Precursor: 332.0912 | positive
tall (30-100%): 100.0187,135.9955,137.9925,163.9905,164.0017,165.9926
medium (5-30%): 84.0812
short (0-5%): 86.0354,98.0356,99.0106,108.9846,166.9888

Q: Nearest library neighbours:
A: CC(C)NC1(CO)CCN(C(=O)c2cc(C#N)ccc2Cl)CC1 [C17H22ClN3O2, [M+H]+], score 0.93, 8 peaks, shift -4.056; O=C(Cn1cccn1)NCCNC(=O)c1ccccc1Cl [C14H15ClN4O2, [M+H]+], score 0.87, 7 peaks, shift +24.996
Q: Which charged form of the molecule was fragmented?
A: [M+H]+
Q: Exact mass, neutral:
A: 331.0836
Q: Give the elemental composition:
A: C15H14ClN5O2
Q: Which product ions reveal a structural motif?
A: 84.0812 = tetrahydropyridinium (piperidine type)
Q: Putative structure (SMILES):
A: N1(C(=O)c2cc(C#N)ccc2Cl)CCCCC1c1nc(=O)[nH][nH]1
Q: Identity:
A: 4-chloro-3-[2-(5-oxo-2,5-dihydro-1H-1,2,4-triazol-3-yl)piperidine-1-carbonyl]benzonitrile
Q: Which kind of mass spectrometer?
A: Bruker timsTOF Pro 2
Q: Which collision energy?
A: 60 eV
Q: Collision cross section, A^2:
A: 179.2
